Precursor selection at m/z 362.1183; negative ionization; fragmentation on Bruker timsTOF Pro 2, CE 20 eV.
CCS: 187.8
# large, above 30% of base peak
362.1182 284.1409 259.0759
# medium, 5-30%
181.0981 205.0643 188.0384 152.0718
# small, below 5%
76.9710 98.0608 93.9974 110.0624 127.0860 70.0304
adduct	[M-H]-
precursor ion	C17H20N3O4S-
fragments	284.1409 C16H18N3O2-; 205.0643 C7H13N2O3S-; 188.0384 C7H10NO3S-; 181.0981 C9H13N2O2-; 76.9710 CHO2S-
formula	C17H21N3O4S
groups	amide; sulfonamide; benzene ring; piperidine
name	1-methanesulfonyl-N-[(3-phenyl-1,2-oxazol-5-yl)methyl]piperidine-3-carboxamide
smiles	C1CCC(C(=O)NCc2cc(-c3ccccc3)no2)CN1S(C)(=O)=O
